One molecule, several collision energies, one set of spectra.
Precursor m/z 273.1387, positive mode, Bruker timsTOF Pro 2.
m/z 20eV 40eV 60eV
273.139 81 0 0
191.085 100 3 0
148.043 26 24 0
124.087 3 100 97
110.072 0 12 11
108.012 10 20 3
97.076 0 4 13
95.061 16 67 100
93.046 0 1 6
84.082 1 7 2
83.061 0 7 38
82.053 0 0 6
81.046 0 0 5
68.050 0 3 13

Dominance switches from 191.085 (C7H15N2O2S+) to 95.061 (C5H7N2+) across the collision energy range.
Which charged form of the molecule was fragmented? [M+H]+. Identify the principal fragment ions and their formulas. 191.085 C7H15N2O2S+; 148.043 C5H10NO2S+; 124.087 C6H10N3+; 110.072 C5H8N3+; 108.012 C2H6NO2S+; 97.076 C5H9N2+; 95.061 C5H7N2+; 83.061 C4H7N2+. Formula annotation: C11H20N4O2S. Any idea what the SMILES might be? CC1CCN(S(=O)(=O)N(C)Cc2cnn(C)c2)C1.
